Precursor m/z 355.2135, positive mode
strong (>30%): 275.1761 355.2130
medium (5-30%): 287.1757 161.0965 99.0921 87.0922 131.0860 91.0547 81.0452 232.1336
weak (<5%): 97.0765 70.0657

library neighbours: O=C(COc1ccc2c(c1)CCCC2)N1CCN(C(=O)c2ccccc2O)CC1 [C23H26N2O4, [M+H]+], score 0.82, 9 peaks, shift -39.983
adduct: [M+H]+
neutral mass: 354.2056
formula: C20H26N4O2
precursor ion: C20H27N4O2+
fragments: 287.1757 C17H23N2O2+; 275.1761 C16H23N2O2+; 161.0965 C11H13O+; 99.0921 C5H11N2+; 87.0922 C4H11N2+
rdbe: 10
smiles: O=C(COc1ccc2c(c1)CCCC2)N1CCN(Cc2ncc[nH]2)CC1
instrument: Bruker timsTOF Pro 2
collision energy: 20/40/60 eV combined
ccs: 181.5
